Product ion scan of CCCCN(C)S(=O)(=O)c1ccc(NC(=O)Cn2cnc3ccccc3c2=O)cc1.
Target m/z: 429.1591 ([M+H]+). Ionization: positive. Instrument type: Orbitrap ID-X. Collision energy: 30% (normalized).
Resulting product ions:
S [> 30 %]: 187.050	159.055
M [5–30 %]: 177.066
W [≤ 5 %]: 156.011	86.096	342.054
